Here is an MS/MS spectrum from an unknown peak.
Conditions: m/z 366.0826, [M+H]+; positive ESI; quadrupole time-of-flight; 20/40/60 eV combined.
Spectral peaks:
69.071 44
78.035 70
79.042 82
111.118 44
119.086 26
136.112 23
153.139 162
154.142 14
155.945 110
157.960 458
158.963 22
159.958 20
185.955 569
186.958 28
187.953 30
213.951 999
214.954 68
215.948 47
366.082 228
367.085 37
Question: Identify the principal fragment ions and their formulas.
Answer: 185.955 C6H5BrNO+, 157.960 C5H5BrN+, 155.945 C5H3BrN+, 153.139 C9H17N2+, 79.042 C5H5N+
Question: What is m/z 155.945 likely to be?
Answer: C5H3BrN+
Question: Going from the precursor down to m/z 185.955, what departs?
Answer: C10H16N2O
Question: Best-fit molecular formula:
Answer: C16H20BrN3O2
Question: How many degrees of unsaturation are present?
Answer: 8
Question: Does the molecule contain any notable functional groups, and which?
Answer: pyridine; aryl bromide
Question: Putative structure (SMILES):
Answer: CC1CC(C)CC(c2noc(Cn3cc(Br)ccc3=O)n2)C1
